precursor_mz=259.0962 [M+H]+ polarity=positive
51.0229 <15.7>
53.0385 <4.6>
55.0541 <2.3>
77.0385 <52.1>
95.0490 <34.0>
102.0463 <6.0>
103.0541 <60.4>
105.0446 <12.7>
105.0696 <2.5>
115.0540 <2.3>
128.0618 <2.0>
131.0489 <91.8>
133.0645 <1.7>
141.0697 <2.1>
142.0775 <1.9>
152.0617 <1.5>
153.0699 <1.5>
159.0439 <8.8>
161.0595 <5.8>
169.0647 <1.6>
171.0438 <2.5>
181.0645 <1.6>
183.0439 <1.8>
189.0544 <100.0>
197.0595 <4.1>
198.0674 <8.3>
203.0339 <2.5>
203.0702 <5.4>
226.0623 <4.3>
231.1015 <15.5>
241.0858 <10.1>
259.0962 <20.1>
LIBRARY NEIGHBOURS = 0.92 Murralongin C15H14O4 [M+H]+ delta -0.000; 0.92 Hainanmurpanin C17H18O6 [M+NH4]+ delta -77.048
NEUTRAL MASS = 258.0892
CANDIDATE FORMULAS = C15H14O4 (-1.1 ppm), C6H16FN4O4P (-1.5 ppm), C10H15ClN4O2 (+2.2 ppm), C9H20Cl2N2O2 (-4.9 ppm); 14 CHNOPSFCl formulas within 5 ppm
FORMULA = C15H14O4
CLASS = Coumarins and derivatives
NP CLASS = Shikimates and Phenylpropanoids > Coumarins > Simple coumarins
SMILES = C=C(C)C(=O)Cc1c(OC)ccc2ccc(=O)oc12
NAME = Murrayone
MAIN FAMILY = Rutaceae
INSTRUMENT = Orbitrap ID-X, MSn scans merged into one pseudo-MS2
COLLISION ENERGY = stepped or merged NCE 20/30/40/60
